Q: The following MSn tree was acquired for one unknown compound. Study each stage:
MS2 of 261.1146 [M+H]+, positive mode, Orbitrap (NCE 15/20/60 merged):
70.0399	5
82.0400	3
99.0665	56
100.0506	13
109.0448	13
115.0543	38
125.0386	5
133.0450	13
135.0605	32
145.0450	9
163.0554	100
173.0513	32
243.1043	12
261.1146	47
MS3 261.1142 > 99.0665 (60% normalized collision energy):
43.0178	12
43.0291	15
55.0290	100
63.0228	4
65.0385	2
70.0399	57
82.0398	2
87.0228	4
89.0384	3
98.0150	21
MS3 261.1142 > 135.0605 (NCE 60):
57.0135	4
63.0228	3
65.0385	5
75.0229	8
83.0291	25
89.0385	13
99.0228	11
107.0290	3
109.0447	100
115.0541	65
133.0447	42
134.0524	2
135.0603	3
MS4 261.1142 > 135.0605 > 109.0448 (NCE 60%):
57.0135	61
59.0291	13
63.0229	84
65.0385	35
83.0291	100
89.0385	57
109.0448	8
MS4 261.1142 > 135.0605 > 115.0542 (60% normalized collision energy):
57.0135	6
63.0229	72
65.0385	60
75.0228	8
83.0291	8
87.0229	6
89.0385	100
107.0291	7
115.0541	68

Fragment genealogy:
C13H14FN4O+ -(C10H7FO)-> C3H7N4+
C13H14FN4O+ -(C4H6N4O)-> C9H8F+ -(C2H2)-> C7H6F+
C13H14FN4O+ -(C4H6N4O)-> C9H8F+ -(FH)-> C9H7+
FORMULA	C13H13FN4O
SMILES	O=C(NCc1ncn[nH]1)C1CC1c1ccc(F)cc1
NAME	(1R,2R)-2-(4-fluorophenyl)-N-[(4H-1,2,4-triazol-3-yl)methyl]cyclopropane-1-carboxamide
